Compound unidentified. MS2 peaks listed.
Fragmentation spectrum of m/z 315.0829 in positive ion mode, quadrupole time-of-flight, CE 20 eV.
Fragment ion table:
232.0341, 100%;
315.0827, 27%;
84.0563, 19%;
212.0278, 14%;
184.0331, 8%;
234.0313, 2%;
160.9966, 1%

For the [M+H]+ case the neutral comes to 315.0829 - 1.0073 = 314.0756 Da.
Accurate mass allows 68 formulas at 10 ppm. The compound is C13H13ClF2N4O (+3.3 ppm, 8 rings plus double bonds).
Main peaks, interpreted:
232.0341 C10H9ClF2NO+, loss of C3H5N3
212.0278 C10H8ClFNO+, loss of C3H6FN3
84.0563 C3H6N3+, loss of C10H8ClF2NO
Final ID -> Cc1nncn1CCNC(=O)C(F)(F)c1cccc(Cl)c1 | C13H13ClF2N4O
